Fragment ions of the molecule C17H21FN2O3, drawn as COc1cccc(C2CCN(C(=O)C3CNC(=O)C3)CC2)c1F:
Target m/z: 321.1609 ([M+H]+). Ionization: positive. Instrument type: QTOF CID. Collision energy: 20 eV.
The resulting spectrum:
# Strong (over 30%)
321.162 [C17H22FN2O3+] 292.135 [C16H19FNO3+]
# Medium (5 to 30%)
210.129 [C12H17FNO+] 264.140 [C15H19FNO2+]
# Weak (up to 5%)
304.136 [C17H19FNO3+]
